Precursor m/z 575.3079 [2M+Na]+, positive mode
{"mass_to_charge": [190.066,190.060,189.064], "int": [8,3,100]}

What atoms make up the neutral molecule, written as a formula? C14H20N4O2. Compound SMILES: Cc1cc(NC(=O)CC(C)n2nc(C)c(C)c2C)no1. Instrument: Bruker timsTOF Pro 2. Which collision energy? 60 eV. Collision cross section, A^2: 258.6.
